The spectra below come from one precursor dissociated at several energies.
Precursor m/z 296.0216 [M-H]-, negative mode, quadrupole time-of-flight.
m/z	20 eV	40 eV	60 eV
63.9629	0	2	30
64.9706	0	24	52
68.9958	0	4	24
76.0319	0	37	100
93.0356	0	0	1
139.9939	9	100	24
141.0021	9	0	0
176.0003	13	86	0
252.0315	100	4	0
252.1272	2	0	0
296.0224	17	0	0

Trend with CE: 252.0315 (C9H9F3NO2S-) dominant early, 76.0319 (C6H4-) dominant late.
Question: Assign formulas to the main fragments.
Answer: 252.0315 C9H9F3NO2S-, 176.0003 C3H5F3NO2S-, 139.9939 C6H4O2S-, 76.0319 C6H4-, 68.9958 CF3-, 64.9706 HO2S-, 63.9629 O2S-
Question: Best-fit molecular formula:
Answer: C10H10F3NO4S
Question: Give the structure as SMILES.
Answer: c1cc(C(=O)O)ccc1S(=O)(=O)N(C)CC(F)(F)F
